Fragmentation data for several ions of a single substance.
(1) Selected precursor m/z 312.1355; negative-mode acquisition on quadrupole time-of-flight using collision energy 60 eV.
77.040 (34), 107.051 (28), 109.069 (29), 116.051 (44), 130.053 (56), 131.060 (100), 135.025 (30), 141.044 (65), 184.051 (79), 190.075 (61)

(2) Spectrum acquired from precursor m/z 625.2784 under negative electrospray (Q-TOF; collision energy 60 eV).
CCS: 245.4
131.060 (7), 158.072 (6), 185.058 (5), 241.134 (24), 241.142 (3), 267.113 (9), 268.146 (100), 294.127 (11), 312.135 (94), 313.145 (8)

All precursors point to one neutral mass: 313.1428 from 312.1355 as [M-H]-, 313.1428 from 625.2784 as [2M-H]-.
{"formula": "C17H19N3O3", "fragments": "from the [M-H]- precursor, 130.053 C5H8NO3-, 109.069 C7H9O-, 107.051 C7H7O-, 77.040 C6H5-", "smiles": "C(=O)(Nc1cnn(-c2ccccc2)c1)C1CCCC(C(=O)O)C1", "name": "3-[(1-phenyl-1H-pyrazol-4-yl)carbamoyl]cyclohexane-1-carboxylic acid"}
